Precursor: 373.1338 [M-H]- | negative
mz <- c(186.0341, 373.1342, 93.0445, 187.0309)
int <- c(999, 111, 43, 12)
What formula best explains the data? C18H22N4O3S. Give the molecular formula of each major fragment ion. 186.0341 C6H8N3O2S-, 93.0445 C5H5N2-. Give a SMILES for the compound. CNS(=O)(=O)c1ccc(NC(=O)NC2(c3ccccc3)CCCC2)nc1. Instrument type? Bruker timsTOF Pro 2. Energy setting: 20 eV. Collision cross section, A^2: 205.7.
